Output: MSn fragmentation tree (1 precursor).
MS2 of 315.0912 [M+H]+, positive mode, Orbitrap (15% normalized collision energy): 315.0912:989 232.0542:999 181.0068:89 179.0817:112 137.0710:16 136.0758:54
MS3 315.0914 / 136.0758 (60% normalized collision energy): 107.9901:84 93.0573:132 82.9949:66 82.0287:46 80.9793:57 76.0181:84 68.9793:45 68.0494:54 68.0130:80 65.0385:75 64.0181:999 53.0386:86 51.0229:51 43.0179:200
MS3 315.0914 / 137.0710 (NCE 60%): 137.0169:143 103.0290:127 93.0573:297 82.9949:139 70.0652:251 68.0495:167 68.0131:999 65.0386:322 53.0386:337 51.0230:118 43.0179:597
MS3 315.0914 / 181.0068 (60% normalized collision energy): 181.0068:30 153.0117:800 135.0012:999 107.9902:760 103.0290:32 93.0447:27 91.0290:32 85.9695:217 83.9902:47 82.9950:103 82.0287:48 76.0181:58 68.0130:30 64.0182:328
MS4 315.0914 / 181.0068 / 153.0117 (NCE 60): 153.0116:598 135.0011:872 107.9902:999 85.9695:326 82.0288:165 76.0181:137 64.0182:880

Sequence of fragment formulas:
C15H15N4O2S+, minus C7H5N3OS gives C8H10NO+
C15H15N4O2S+, minus C8H6N2OS gives C7H9N2O+
formula: C15H14N4O2S
smiles: n1oc(C)cc1C1CCCN1C(=O)c1nc2cccnc2s1
